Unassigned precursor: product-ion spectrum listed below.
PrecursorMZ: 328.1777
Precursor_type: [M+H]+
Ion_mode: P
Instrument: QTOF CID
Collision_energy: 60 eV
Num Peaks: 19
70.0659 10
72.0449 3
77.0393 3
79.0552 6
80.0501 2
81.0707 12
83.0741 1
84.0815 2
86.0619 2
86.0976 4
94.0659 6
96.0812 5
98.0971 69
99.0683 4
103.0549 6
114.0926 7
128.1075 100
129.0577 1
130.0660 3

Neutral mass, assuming [M+H]+: 328.1777 - 1.0073 = 327.1704 Da.
Mass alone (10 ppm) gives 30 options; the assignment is C17H21N5O2, error +2.7 ppm, RDBE 10.
Formulas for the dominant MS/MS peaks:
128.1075 C7H14NO+, loss of C10H8N4O
114.0926 C6H12NO+, loss of C11H10N4O
98.0971 C6H12N+, loss of C11H10N4O2
81.0707 C6H9+, loss of C11H13N5O2
70.0659 C4H8N+, loss of C13H14N4O2
Rough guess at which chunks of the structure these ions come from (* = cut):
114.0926 *N1CCOC(C)(C)C1
Record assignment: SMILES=c1ccc(C=Cc2nnnn2CC(=O)N2CCOC(C)(C)C2)cc1; formula=C17H21N5O2
